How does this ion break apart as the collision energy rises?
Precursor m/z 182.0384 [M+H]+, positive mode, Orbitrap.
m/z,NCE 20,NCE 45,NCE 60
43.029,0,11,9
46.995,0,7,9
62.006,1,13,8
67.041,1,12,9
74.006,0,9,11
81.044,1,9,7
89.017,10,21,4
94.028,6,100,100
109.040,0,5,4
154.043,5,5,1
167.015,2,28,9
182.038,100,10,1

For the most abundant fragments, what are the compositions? 167.015 C6H5N3OS+. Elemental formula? C7H7N3OS. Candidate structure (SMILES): CSc1n[nH]c(-c2ccco2)n1.
